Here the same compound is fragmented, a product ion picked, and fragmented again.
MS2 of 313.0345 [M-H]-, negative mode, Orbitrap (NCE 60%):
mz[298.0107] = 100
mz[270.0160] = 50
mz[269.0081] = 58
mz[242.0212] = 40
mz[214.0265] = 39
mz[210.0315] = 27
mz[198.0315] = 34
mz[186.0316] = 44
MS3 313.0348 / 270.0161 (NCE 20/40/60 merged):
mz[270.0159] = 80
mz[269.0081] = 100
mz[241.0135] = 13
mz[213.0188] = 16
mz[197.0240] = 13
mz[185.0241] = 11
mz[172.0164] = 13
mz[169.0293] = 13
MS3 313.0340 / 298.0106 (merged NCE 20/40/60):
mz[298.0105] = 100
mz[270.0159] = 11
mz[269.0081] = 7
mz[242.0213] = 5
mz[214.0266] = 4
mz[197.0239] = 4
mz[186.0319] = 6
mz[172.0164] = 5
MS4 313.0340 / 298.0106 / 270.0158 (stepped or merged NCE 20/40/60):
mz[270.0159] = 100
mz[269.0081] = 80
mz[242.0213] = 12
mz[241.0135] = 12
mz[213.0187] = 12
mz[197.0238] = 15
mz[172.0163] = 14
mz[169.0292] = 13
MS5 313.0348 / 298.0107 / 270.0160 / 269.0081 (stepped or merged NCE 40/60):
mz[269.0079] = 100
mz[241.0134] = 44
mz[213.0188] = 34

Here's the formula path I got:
C16H9O7-, minus C2H3O gives C14H6O6-
C16H9O7-, minus CH3 gives C15H6O7-, minus CO gives C14H6O6-, minus H gives C14H5O6-
Q: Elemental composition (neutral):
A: C16H10O7
Q: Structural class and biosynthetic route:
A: Shikimates and Phenylpropanoids > Isoflavonoids
Q: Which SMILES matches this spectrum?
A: COc1cc(O)c2c(c1)oc(=O)c1c3cc(O)c(O)cc3oc21
Q: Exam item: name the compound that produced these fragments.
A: Wedelolactone
Q: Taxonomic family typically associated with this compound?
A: Asteraceae
